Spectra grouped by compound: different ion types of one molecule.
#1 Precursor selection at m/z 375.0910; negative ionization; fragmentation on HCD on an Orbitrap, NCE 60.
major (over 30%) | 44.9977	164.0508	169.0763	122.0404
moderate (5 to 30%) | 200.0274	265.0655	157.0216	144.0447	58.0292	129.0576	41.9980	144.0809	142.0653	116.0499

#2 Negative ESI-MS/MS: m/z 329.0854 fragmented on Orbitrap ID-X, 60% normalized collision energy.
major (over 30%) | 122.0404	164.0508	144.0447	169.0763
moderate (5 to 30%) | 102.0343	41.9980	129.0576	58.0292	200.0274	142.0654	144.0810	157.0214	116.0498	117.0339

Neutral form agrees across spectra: 330.0928 from 375.0910 as [M+HCOO]-; 330.0927 from 329.0854 as [M-H]-.
Q: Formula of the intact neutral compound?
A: C18H16ClFN2O
Q: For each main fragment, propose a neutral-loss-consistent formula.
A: from the [M-H]- precursor, 169.0763 C11H9N2-, 144.0447 C9H6NO-, 122.0404 C7H5FN-, 102.0343 C7H4N-, 41.9980 CNO-
Q: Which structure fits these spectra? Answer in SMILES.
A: O=C(CCc1ccc2[nH]ccc2c1)NCc1ccc(F)c(Cl)c1
Q: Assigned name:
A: N-[(3-CHLORO-4-FLUOROPHENYL)METHYL]-3-(1H-INDOL-5-YL)PROPANAMIDE
